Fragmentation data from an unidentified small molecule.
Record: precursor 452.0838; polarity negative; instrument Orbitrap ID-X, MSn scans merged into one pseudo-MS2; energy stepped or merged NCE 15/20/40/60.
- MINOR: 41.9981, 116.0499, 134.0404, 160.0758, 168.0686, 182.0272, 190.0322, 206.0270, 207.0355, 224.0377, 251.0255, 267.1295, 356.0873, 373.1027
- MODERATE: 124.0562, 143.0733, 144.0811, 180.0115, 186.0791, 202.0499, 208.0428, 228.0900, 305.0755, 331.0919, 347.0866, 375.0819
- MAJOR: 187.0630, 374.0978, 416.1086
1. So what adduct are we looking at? [M+Cl]-
2. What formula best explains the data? C20H20FN3O4S
3. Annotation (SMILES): CC(=O)Nc1onc(C)c1-c1ccc(C)c(S(=O)(=O)Nc2ccc(F)cc2C)c1
4. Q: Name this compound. N-(4-{3-[(4-FLUORO-2-METHYLPHENYL)SULFAMOYL]-4-METHYLPHENYL}-3-METHYL-1,2-OXAZOL-5-YL)ACETAMIDE
